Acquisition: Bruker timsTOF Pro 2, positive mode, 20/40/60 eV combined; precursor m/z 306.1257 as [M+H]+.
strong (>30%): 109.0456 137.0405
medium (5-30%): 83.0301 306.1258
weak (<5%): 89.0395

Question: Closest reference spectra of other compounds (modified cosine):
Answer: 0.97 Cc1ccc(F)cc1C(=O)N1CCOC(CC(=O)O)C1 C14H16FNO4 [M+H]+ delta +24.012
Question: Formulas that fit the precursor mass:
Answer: C10H20ClN7S (-1.7 ppm), C15H16FN3O3 (+2.8 ppm), C9H18F3N3O5 (-4.7 ppm), C11H22ClF2NO4 (-6.9 ppm), C8H21F2N5OS2 (+9.4 ppm); 42 CHNOPSFCl formulas within 10 ppm
Question: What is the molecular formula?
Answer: C15H16FN3O3
Question: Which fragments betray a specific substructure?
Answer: 109.0456 = fluorobenzyl
Question: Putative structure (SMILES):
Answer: Cc1c(F)cccc1C(=O)N1CCC(c2n[nH]c(=O)o2)CC1
